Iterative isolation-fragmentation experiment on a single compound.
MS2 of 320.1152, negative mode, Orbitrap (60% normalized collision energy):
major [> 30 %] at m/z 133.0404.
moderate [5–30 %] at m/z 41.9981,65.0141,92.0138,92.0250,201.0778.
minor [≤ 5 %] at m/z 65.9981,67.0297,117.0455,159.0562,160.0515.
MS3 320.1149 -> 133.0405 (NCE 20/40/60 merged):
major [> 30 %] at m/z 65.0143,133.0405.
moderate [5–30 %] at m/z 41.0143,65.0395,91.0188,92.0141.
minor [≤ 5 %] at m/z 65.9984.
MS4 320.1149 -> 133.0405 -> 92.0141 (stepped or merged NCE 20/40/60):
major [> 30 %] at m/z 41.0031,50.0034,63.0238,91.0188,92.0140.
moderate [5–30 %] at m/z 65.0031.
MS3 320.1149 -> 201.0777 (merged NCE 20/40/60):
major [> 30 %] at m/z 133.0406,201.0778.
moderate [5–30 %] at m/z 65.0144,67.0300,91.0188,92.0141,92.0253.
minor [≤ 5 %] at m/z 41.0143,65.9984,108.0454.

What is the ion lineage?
C17H14N5O2- -(C10H9N3O)-> C7H5N2O- -(C2H3N)-> C5H2NO-
C17H14N5O2- -(C7H5NO)-> C10H9N4O-
1. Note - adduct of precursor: [M-H]-
2. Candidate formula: C17H15N5O2
3. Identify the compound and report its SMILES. c1ccc(Nc2ccnc(Nc3cccc(O)c3)n2)c(C(N)=O)c1
